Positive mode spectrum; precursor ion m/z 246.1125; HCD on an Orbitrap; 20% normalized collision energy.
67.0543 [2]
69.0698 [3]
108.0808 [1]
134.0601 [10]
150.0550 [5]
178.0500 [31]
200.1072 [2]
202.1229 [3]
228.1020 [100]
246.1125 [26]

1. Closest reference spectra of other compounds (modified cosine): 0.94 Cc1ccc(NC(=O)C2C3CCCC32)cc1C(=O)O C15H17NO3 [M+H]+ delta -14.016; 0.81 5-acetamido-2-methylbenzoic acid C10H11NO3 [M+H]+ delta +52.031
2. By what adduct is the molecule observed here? [M+H]+
3. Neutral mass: 245.1052
4. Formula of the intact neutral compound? C14H15NO3
5. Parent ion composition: C14H16NO3+
6. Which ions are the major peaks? 228.1020 C14H14NO2+, 178.0500 C9H8NO3+, 134.0601 C8H8NO+
7. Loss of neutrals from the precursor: H2O (water) to 228.1020
8. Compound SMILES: Cc1ccc(NC(=O)C2CC=CC2)cc1C(=O)O
